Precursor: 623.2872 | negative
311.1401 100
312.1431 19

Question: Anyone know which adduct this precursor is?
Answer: [2M-H]-
Question: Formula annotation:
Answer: C18H20N2O3
Question: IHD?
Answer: 10
Question: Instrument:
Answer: Bruker timsTOF Pro 2
Question: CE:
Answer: 20 eV
Question: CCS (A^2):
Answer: 259.5
